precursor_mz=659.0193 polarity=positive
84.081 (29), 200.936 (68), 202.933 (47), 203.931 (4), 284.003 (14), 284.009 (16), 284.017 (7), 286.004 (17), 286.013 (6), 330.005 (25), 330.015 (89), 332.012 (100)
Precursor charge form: [2M+H]+. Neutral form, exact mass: 329.0063. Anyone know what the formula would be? C13H13BrFNO3. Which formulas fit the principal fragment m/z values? 84.081 C5H10N+. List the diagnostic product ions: 84.081 = tetrahydropyridinium (piperidine type). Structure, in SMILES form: O=C(O)C1CCCCN1C(=O)c1ccc(Br)c(F)c1. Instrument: Bruker timsTOF Pro 2. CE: 20/40/60 eV combined. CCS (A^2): 226.2.
